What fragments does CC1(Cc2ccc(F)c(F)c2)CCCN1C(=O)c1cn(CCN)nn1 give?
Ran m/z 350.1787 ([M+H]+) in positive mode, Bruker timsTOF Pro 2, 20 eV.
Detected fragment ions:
- 83.0617: 3
- 111.0562: 100
- 127.0368: 3 C7H5F2+
- 195.0989: 11 C12H13F2+
- 212.1249: 34 C12H16F2N+
- 279.1300: 2
- 305.1466: 3
- 307.1370: 7 C15H17F2N4O+
- 322.1733: 14
- 350.1793: 68 C17H22F2N5O+
